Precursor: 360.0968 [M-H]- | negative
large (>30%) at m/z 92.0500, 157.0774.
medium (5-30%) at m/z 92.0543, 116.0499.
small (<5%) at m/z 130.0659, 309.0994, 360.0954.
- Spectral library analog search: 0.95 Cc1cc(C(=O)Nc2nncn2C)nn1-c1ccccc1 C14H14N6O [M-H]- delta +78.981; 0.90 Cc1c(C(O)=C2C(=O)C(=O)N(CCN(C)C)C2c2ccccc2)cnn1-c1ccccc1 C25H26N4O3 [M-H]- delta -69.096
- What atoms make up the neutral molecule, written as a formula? C18H14F3N3O2
- Top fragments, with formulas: 157.0774 C10H9N2-; 92.0500 C6H6N-
- SMILES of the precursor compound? Cc1cc(C(=O)Nc2ccc(OC(F)F)c(F)c2)nn1-c1ccccc1
- Which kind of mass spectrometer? Bruker timsTOF Pro 2
- Collision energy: 40 eV
- CCS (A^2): 190.1
